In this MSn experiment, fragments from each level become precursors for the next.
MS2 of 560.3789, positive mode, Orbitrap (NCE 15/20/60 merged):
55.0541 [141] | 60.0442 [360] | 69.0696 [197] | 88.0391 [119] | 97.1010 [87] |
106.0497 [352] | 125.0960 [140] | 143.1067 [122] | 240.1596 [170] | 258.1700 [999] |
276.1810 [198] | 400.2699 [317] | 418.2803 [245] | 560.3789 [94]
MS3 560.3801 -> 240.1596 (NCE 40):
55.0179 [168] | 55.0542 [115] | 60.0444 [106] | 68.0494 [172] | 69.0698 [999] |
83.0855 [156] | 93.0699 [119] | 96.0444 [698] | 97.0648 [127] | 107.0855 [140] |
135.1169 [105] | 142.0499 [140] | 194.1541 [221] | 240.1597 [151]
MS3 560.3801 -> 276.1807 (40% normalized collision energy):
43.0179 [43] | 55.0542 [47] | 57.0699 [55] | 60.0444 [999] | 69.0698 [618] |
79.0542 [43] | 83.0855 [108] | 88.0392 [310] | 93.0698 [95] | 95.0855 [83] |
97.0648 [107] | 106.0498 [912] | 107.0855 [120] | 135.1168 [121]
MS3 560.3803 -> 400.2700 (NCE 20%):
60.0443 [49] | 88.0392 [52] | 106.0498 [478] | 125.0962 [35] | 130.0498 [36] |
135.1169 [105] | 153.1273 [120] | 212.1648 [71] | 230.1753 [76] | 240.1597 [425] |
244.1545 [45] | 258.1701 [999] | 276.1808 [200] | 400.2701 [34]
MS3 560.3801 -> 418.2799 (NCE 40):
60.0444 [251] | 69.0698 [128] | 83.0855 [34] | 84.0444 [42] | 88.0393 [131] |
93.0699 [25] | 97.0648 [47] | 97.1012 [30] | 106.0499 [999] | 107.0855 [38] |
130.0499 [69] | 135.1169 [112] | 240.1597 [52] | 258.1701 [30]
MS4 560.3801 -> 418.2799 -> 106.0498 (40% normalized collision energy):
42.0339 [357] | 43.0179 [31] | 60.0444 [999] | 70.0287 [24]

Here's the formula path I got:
C29H54NO9+ -(C16H32O6)-> C13H22NO3+
C29H54NO9+ -(C16H28O4)-> C13H26NO5+
C29H54NO9+ -(C8H16O3)-> C21H38NO6+
C29H54NO9+ -(C8H14O2)-> C21H40NO7+ -(C18H32O4)-> C3H8NO3+
Adduct	[M+H]+
Formula	C29H53NO9
Class	Amino acids, peptides, and analogues
Smiles	C(C)(C)CCC(O)CC(=O)OC(CCC(C)C)CC(=O)OC(CCCCC(C)C)CC(=O)NC(CO)C(=O)O
Name	3-hydroxy-2-[3-[3-(3-hydroxy-6-methylheptanoyl)oxy-6-methylheptanoyl]oxy-8-methylnonanoyl]amino]propanoic acid
